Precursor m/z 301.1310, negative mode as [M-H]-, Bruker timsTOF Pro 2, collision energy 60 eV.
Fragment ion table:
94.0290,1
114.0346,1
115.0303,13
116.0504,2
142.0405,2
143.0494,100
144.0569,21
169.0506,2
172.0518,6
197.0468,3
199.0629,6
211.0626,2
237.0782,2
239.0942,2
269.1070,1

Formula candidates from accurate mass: C15H18N4O3 (+1.3 ppm), C12H24F2O4S (+6.4 ppm), C13H15FN8 (-6.9 ppm); 33 CHNOPSFCl formulas within 10 ppm
Molecular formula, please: C15H18N4O3
Elemental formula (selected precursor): C15H17N4O3-
Annotate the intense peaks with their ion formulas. 199.0629 C10H7N4O-, 197.0468 C10H5N4O-, 172.0518 C9H6N3O-, 144.0569 C8H6N3-
Candidate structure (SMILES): COC1CC(CO)N(C(=O)c2cccc(-c3ncn[nH]3)c2)C1
Molecule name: [(2S,4S)-4-methoxy-1-[3-(1H-1,2,4-triazol-5-yl)benzoyl]pyrrolidin-2-yl]methanol
